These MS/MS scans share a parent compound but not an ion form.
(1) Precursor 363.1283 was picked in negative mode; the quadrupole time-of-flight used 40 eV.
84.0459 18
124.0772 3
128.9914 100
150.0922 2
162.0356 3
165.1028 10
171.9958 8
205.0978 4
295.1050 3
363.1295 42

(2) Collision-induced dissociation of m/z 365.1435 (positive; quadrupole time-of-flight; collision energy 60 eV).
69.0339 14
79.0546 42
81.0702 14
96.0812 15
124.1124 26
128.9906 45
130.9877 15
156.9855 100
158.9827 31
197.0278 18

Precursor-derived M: 364.1356 from 363.1283 as [M-H]-, 364.1362 from 365.1435 as [M+H]+.
1. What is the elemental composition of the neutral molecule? C19H22ClFN2O2
2. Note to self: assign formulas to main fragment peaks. from the [M+H]+ precursor, 197.0278 C9H7ClFN2+; 156.9855 C7H3ClFO+; 128.9906 C6H3ClF+; 124.1124 C8H14N+; 79.0546 C6H7+
3. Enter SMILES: O=C(NCC1CC2(CCC2)CN1C(=O)C1CC1)c1ccc(F)c(Cl)c1
